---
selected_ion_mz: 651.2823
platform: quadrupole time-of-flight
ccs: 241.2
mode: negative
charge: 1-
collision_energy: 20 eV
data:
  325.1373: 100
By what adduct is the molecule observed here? [2M-H]-. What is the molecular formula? C16H20F2N2O3. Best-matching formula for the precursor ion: C32H39F4N4O6-.
